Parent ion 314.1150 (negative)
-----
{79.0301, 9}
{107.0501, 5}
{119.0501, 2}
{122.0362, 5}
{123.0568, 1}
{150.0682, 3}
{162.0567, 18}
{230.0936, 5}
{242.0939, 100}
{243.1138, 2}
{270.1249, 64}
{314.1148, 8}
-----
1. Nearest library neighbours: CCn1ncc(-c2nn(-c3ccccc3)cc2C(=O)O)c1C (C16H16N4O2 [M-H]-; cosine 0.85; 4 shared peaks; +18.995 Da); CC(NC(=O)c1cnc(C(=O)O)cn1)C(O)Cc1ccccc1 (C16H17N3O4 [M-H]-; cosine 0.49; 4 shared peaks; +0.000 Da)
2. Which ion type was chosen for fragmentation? [M-H]-
3. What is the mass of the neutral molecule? 315.1219
4. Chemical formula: C16H17N3O4
5. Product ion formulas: 270.1249 C15H16N3O2-; 242.0939 C13H12N3O2-; 162.0567 C9H8NO2-; 122.0362 C5H4N3O-; 79.0301 C4H3N2-
6. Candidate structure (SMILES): CCOc1cccc(CCNC(=O)c2cnc(C(=O)O)cn2)c1
7. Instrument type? Bruker timsTOF Pro 2
8. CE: stepped 20/40/60 eV
9. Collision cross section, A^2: 177.3
